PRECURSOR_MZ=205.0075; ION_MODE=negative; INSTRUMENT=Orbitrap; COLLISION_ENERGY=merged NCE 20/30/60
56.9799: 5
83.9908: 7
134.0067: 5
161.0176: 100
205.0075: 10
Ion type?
[M-H]-
Computed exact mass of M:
206.0150
Which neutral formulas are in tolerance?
C8H8ClFO3 (+0.9 ppm), C9H6N2O2S (-1.1 ppm), C6H10ClF3S (+1.9 ppm), C6H4F2N2O4 (+4.2 ppm); 8 CHNOPSFCl formulas within 5 ppm
What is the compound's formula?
C9H6N2O2S
Determine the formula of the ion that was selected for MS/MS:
C9H5N2O2S-
What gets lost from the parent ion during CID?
CO2 (carbon dioxide) to 161.0176
What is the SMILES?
O=C(O)c1ccc(-c2cscn2)nc1
